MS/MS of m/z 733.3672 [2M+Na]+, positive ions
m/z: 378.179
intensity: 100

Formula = C20H25N3O3
Instrument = Bruker timsTOF Pro 2
Collision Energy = 40 eV
Ccs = 280.8
